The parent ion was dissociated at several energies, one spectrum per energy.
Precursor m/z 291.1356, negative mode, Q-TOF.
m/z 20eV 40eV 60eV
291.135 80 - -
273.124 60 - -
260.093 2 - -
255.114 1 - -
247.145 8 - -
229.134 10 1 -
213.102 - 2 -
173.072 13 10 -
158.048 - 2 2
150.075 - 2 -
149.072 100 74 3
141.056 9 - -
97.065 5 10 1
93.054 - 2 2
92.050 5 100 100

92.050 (C6H6N-) becomes the base peak at high energy, while 149.072 (C8H9N2O-) holds that role at low energy.
{"adduct": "[M-H]-", "fragments": "273.124 C15H17N2O3-, 229.134 C14H17N2O-, 173.072 C10H9N2O-, 149.072 C8H9N2O-, 97.065 C6H9O-, 92.050 C6H6N-", "formula": "C15H20N2O4", "smiles": "CNC(=O)c1ccccc1NC(=O)CC(C)(C)CC(=O)O", "name": "3,3-dimethyl-4-{[2-(methylcarbamoyl)phenyl]carbamoyl}butanoic acid"}
